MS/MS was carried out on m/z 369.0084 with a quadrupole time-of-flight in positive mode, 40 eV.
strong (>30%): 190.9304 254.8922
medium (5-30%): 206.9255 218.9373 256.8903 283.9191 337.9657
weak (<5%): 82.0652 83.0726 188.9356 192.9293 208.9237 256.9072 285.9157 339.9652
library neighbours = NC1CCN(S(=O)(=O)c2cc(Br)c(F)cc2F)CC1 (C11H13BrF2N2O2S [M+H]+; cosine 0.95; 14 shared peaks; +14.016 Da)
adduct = [M+H]+
formula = C12H15BrF2N2O2S
neutral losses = CH5N (methylamine) to 337.9657
smiles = CNC1CCN(S(=O)(=O)c2cc(Br)c(F)cc2F)CC1
